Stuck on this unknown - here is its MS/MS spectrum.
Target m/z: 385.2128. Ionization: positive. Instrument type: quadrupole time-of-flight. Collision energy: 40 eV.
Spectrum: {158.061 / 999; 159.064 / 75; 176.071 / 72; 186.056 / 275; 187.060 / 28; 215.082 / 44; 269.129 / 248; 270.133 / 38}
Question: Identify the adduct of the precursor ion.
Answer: [M+H]+
Question: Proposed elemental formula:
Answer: C22H28N2O4
Question: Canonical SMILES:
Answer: c12ccc(OC)cc1ccc(C(=O)N1CCC(OCC3CCCCO3)CC1)n2
